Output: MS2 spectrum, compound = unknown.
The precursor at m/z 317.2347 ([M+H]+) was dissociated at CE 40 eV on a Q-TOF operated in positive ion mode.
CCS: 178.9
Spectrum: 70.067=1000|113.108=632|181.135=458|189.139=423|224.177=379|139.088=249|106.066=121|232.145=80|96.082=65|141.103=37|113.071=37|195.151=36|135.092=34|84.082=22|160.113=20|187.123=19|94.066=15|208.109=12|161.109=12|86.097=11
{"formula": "C18H28N4O", "rdbe": "7", "groups": "tertiary amine, urea, pyridine, piperidine", "smiles": "O=C(NCC1CCC1)NC1CCN(CCc2ccncc2)CC1"}
